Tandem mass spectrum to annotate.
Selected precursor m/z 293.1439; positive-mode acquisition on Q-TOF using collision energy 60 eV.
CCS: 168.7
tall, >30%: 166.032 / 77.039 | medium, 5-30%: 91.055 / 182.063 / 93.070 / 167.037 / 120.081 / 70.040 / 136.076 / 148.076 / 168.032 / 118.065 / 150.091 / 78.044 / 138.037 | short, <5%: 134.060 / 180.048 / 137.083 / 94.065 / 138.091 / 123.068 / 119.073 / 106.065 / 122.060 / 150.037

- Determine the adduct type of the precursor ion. [M+H]+
- What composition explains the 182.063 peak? C9H12NOS+
- Assigned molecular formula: C14H20N4OS
- Double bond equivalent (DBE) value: 7
- Notes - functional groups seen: methoxy, thioether, pyridine
- Putative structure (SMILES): COc1c(C)cnc(CSc2nncn2C(C)C)c1C
